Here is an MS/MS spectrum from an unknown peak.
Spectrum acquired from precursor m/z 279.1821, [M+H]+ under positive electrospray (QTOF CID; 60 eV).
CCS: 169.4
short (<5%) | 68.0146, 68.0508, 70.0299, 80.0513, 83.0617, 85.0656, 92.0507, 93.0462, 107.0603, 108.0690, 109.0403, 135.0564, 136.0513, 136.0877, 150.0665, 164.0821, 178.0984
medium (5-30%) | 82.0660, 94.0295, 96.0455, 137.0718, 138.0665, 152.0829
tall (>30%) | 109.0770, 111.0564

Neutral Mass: 278.1743
Precursor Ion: C14H23N4O2+
Fragments: 137.0718 C7H9N2O+; 111.0564 C5H7N2O+; 109.0770 C6H9N2+
Formula: C14H22N4O2
Rdbe: 6
Groups: methoxy; tertiary amine; piperazine; pyrimidine
Smiles: c1nc(OC)cc(N2CCN(CC3CCCO3)CC2)n1
